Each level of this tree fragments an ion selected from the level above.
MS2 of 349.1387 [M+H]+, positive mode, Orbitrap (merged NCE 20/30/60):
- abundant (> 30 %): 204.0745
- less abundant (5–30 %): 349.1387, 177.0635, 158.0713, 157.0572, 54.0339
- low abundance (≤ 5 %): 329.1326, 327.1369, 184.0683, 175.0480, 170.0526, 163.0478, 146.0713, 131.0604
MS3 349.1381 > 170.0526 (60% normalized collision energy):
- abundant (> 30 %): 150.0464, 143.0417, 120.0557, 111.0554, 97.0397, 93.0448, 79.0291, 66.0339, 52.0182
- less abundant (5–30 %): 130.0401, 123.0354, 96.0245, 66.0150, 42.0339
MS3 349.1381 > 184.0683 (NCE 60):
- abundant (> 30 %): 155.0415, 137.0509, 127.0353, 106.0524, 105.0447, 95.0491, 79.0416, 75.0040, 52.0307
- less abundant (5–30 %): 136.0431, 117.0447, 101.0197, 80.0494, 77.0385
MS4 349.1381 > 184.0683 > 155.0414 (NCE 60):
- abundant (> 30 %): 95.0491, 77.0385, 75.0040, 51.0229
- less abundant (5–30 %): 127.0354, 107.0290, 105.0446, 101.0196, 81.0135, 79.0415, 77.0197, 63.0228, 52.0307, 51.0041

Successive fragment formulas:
C16H16F3N6+ -(C9H10FN3)-> C7H6F2N3+
C16H16F3N6+ -(C8H8FN3)-> C8H8F2N3+ -(CH3N)-> C7H5F2N2+
Based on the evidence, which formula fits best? C16H15F3N6
Structural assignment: FC(F)(F)c1cc2n(n1)CCN(Cc1nncn1-c1ccccc1)C2
